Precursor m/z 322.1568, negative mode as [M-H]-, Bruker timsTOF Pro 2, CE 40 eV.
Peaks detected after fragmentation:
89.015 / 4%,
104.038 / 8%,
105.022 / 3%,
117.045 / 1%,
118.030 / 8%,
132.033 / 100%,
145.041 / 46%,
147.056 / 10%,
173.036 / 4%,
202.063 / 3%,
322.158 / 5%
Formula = C19H21N3O2
Smiles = C(=O)(Cn1ccc(C)c(C#N)c1=O)NCC(C)(C)c1ccccc1
